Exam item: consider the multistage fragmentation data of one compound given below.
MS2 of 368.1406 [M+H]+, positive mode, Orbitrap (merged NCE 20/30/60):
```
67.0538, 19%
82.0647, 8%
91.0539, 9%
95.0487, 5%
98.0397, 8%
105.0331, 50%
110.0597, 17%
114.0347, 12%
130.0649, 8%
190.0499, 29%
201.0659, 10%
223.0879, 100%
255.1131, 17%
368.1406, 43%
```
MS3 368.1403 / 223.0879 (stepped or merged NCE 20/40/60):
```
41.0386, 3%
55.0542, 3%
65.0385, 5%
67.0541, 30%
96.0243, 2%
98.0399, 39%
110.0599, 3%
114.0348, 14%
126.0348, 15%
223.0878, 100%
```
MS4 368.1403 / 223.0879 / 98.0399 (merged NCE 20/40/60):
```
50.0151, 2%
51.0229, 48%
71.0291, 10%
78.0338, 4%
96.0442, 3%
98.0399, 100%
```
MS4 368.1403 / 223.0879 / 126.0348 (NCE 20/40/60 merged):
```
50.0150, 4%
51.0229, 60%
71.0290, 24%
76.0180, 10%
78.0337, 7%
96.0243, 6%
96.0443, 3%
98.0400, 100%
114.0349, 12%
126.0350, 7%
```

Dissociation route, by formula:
C20H19FN3O3+, minus C9H7NO gives C11H12FN2O2+, minus C6H7NO2 gives C5H5FN+
C20H19FN3O3+, minus C9H7NO gives C11H12FN2O2+, minus C5H7NO gives C6H5FNO+
Question: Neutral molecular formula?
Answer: C20H18FN3O3
Question: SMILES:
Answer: O=C(c1cc(-c2ccccc2)on1)N1CCC(COc2ccc(F)cn2)C1
